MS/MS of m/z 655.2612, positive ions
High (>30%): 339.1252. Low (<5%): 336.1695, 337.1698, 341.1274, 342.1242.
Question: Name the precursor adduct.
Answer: [2M+Na]+
Question: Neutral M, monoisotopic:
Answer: 316.1358
Question: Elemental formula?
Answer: C16H20N4OS
Question: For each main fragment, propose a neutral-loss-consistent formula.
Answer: 339.1252 C16H20N4NaOS+
Question: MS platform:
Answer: Bruker timsTOF Pro 2
Question: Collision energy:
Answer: stepped 20/40/60 eV
Question: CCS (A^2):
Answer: 298.6
